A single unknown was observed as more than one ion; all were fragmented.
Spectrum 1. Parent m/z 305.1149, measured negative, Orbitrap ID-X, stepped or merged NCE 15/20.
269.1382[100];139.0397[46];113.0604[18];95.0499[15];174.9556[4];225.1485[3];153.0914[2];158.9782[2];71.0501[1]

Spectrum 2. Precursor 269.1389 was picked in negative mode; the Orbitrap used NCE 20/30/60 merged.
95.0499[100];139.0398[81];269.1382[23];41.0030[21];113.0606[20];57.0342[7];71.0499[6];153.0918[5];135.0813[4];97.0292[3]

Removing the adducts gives 270.1455 from 305.1149 as [M+Cl]-, 270.1462 from 269.1389 as [M-H]-.
What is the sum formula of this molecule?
C14H22O5
Which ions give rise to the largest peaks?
from the [M+Cl]- precursor, 269.1382 C14H21O5-; 139.0397 C7H7O3-; 113.0604 C6H9O2-; 95.0499 C6H7O-
Class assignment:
Organoheterocyclic compounds > Pyrans > Pyranones and derivatives
Structure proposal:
Cc1c(O)cc(CC(O)C(C)C(O)C(C)C)oc1=O
